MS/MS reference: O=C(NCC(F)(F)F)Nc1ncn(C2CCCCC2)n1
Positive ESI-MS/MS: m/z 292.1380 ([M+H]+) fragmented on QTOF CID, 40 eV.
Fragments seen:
30-100%: [111.030]
5-30%: [85.051, 100.037, 210.060]
0-5%: [80.031, 192.050]
